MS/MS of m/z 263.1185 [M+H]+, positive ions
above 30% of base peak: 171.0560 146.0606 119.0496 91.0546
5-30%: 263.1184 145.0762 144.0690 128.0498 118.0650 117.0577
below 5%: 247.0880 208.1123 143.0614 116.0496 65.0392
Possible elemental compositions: C17H14N2O (+2.3 ppm), C7H15FN8S (-4.6 ppm), C11H16F2N2O3 (-6.4 ppm), C12H20FO3P (-8.3 ppm), C6H16F2N4O5 (+9.0 ppm); 18 CHNOPSFCl formulas within 10 ppm. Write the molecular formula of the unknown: C17H14N2O. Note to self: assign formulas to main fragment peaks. 171.0560 C10H7N2O+, 145.0762 C9H9N2+, 119.0496 C8H7O+, 117.0577 C8H7N+, 91.0546 C7H7+. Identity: 3-methyl-N-(quinolin-3-yl)benzamide. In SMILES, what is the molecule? Cc1cccc(C(=O)Nc2cnc3ccccc3c2)c1. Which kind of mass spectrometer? Bruker timsTOF Pro 2. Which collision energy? 40 eV. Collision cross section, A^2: 165.6.
